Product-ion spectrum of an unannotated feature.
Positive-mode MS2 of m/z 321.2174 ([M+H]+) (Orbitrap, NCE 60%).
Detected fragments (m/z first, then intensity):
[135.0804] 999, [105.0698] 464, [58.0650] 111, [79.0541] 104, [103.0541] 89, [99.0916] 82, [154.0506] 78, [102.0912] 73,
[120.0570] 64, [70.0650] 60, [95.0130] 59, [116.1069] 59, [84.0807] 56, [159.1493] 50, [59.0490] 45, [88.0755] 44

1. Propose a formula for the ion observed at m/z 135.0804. C9H11O+
2. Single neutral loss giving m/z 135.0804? C9H18N2O2
3. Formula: C18H28N2O3
4. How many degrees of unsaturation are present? 6
5. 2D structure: COCCN1CCCN(C(=O)C(C)c2cccc(OC)c2)CC1
